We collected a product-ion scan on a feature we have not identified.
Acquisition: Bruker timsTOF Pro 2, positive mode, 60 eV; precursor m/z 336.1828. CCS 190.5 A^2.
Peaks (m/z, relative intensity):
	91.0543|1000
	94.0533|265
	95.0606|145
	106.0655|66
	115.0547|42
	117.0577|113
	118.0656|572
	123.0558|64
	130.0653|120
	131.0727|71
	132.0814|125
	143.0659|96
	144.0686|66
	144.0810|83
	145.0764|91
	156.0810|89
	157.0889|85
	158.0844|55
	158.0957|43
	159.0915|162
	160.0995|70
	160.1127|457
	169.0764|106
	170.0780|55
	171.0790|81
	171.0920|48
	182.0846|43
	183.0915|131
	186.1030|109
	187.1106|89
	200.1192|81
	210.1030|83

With [M+H]+ as the ion type, we get M = 336.1828 - 1.0073 = 335.1755.
There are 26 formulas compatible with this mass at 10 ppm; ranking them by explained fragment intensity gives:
C19H21N5O +2.7 ppm, 97%
C16H22FN5O2 -0.7 ppm, 95%
C17H26N3O2P -2.2 ppm, 95%
C16H25N5OS -7.3 ppm, 95%
Highest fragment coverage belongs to C19H21N5O, which deviates by +2.7 ppm and has RDBE 12.
With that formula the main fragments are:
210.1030 C13H12N3+, loss of C6H10N2O
186.1030 C11H12N3+, loss of C8H10N2O
183.0915 C12H11N2+, loss of C7H11N3O
169.0764 C11H9N2+, loss of C8H13N3O
159.0915 C10H11N2+, loss of C9H11N3O
156.0810 C11H10N+, loss of C8H12N4O
95.0606 C5H7N2+, loss of C14H15N3O
94.0533 C5H6N2+, loss of C14H16N3O
91.0543 C7H7+, loss of C12H15N5O
Substructures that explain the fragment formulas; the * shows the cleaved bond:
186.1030 *Cc1c(N*)cnn1-c1ccc(C)cc1
169.0764 *Cc1c(*)cnn1-c1ccc(C)cc1
159.0915 *c1cnn(-c2ccc(C)cc2)c1*
95.0606 *c1cnnc(C)c1
Taken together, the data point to CCCc1c(NC(=O)c2cnnc(C)c2)cnn1-c1ccc(C)cc1 (C19H21N5O).
